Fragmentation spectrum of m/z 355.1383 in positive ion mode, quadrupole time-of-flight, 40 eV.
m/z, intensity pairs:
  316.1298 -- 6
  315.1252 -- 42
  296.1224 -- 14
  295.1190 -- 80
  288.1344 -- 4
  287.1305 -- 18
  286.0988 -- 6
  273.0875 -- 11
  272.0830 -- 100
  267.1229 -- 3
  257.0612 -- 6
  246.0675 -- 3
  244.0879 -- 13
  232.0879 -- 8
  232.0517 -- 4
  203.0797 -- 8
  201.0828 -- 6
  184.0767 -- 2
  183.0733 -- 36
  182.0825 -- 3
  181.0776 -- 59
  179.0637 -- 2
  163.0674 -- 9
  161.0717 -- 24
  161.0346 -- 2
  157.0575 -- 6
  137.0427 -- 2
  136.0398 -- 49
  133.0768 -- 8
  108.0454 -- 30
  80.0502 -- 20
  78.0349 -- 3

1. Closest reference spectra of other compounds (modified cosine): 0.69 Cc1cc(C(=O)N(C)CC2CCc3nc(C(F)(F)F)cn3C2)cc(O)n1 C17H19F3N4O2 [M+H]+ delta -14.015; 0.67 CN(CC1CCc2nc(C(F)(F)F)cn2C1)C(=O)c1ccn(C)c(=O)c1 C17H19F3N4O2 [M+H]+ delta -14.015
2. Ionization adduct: [M+H]+
3. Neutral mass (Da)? 354.1304
4. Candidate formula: C16H17F3N4O2
5. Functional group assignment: amide; pyridine; piperidine; imidazole; trifluoromethyl
6. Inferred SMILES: Cn1ccc(C(=O)N2CCCC(c3ncc(C(F)(F)F)[nH]3)C2)cc1=O
7. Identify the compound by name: 1-methyl-4-{3-[5-(trifluoromethyl)-1H-imidazol-2-yl]piperidine-1-carbonyl}-1,2-dihydropyridin-2-one
